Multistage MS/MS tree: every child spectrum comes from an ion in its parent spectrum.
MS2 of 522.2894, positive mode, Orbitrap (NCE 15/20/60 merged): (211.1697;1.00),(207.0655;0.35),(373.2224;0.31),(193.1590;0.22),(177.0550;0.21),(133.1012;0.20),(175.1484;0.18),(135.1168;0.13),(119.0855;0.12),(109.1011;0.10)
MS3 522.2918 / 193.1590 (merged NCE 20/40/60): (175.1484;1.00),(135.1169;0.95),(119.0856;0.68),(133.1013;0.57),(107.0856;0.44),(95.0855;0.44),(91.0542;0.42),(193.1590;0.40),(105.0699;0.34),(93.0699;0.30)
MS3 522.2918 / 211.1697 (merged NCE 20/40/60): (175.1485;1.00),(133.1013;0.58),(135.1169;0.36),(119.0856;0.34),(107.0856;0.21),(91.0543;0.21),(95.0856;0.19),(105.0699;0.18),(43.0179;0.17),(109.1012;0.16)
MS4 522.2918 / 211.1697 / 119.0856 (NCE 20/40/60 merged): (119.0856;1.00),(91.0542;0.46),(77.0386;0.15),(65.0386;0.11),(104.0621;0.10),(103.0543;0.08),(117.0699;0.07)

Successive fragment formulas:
C24H44NO11+, minus C11H23NO10 gives C13H21O+
C24H44NO11+, minus C11H21NO9 gives C13H23O2+, minus C4H12O2 gives C9H11+
ADDUCT	[M+NH4]+
FORMULA	C24H40O11
NP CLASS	Terpenoids > Apocarotenoids
SMILES	CC1=CC(=O)CC(C)(C)C1CCC(C)OC1OC(COC2OCC(O)C(O)C2O)C(O)C(O)C1O
